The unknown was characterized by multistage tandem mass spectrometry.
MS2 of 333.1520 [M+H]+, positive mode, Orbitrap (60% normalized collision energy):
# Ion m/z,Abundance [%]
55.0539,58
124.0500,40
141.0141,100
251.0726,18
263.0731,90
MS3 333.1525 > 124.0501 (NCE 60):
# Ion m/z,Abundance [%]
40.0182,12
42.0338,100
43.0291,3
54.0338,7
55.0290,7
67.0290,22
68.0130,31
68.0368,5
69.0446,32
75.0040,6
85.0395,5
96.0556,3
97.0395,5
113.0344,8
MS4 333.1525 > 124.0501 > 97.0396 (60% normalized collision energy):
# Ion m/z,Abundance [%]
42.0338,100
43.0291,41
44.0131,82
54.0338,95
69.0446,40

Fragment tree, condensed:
C17H19F2N4O+ -(C12H13F2N)-> C5H6N3O+ -(CHN)-> C4H5N2O+
FORMULA	C17H18F2N4O
SMILES	O=C(Nc1cnc(N2CCCCCC2)nc1)c1cc(F)ccc1F
NAME	N-[2-(AZEPAN-1-YL)PYRIMIDIN-5-YL]-2,5-DIFLUOROBENZAMIDE
